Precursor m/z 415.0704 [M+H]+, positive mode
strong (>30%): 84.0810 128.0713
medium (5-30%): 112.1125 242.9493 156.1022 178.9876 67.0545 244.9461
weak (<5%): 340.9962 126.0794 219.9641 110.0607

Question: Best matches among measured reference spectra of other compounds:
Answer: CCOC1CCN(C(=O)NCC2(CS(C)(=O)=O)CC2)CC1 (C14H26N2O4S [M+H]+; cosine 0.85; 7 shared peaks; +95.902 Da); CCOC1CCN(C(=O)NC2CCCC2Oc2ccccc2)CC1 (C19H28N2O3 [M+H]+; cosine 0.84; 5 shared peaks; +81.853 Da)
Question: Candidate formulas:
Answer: C15H18ClF3N2O4S (+0.8 ppm), C19H7F5N6 (-5.1 ppm), C13H18ClF2N4O5P (-9.7 ppm); 286 CHNOPSFCl formulas within 10 ppm
Question: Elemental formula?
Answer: C15H18ClF3N2O4S
Question: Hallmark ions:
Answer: 84.0810 = tetrahydropyridinium (piperidine type)
Question: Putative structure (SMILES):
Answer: CCOC(=O)N1CCC(NS(=O)(=O)c2ccc(Cl)cc2C(F)(F)F)CC1
Question: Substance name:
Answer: ethyl 4-[4-chloro-2-(trifluoromethyl)benzenesulfonamido]piperidine-1-carboxylate
Question: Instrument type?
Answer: Bruker timsTOF Pro 2
Question: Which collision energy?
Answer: 40 eV
Question: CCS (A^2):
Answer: 180.2
